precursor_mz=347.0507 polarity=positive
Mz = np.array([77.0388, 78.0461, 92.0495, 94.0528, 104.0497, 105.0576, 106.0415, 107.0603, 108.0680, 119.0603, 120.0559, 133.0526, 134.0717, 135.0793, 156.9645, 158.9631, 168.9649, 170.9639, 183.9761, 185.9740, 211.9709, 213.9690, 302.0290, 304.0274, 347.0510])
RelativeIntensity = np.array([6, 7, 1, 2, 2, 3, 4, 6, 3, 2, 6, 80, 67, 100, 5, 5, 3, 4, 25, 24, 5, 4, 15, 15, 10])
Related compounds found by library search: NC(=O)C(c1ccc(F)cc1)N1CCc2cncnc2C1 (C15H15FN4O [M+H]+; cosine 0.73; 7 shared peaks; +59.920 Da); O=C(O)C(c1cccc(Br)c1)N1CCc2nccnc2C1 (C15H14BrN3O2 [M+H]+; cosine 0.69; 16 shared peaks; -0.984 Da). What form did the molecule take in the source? [M+H]+. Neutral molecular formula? C15H15BrN4O. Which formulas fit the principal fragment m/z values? 302.0290 C14H13BrN3+; 183.9761 C7H7BrN+; 134.0717 C7H8N3+; 133.0526 C6H5N4+; 120.0559 C6H6N3+; 107.0603 C6H7N2+; 78.0461 C6H6+; 77.0388 C6H5+. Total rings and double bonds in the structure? 10. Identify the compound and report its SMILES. NC(=O)C(c1ccc(Br)cc1)N1CCc2cncnc2C1. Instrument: Bruker timsTOF Pro 2. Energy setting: 20/40/60 eV combined. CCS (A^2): 173.5.
